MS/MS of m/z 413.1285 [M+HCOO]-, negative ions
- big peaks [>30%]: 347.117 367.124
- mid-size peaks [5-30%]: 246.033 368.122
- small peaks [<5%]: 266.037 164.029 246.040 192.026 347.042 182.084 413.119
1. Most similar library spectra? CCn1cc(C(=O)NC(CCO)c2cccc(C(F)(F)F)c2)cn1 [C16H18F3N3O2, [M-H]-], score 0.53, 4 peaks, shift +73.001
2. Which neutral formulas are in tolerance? C18H22ClFN2O3 (0.0 ppm), C13H23Cl2FN6O (+2.3 ppm), C19H17FN4O3 (+5.0 ppm), C15H28O6S2 (-6.6 ppm); 102 CHNOPSFCl formulas within 10 ppm
3. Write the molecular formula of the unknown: C18H22ClFN2O3
4. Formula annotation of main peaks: 367.124 C18H21ClFN2O3-; 347.117 C18H20ClN2O3-; 246.033 C13H9ClNO2-
5. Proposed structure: O=C(CCC(=O)N1CCC(O)CC1)NC1CC1c1c(F)cccc1Cl
6. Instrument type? Bruker timsTOF Pro 2
7. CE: 20 eV
8. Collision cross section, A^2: 195.7
